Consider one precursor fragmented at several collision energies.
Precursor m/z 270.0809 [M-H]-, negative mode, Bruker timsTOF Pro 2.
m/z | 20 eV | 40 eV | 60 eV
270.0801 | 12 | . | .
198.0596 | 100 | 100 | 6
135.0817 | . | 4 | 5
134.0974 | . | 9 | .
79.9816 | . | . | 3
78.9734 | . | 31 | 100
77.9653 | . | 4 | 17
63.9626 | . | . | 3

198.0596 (C9H12NO2S-) dominates at low energy and 78.9734 (HNO2S-) at high energy.
1. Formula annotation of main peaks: 198.0596 C9H12NO2S-, 78.9734 HNO2S-, 77.9653 NO2S-
2. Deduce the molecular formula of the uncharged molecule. C12H17NO4S
3. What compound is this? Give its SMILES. Cc1cc(C)c(S(=O)(=O)NCCC(=O)O)c(C)c1
